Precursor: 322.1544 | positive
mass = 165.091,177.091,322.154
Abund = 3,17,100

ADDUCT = [M+H]+
CANDIDATE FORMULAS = C19H19N3O2 (-1.9 ppm), C14H19F4N3O (+2.2 ppm), C12H24F4NO2P (-3.0 ppm), C8H21F2N5O6 (+3.5 ppm); 18 CHNOPSFCl formulas within 5 ppm
FORMULA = C19H19N3O2
FRAGMENTS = 177.091 C11H13O2+
RDBE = 12
SMILES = COc1cc2c(cc1OC)CN(c1cnc3ccccc3n1)CC2
INSTRUMENT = Orbitrap ID-X
COLLISION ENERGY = 20% (normalized)
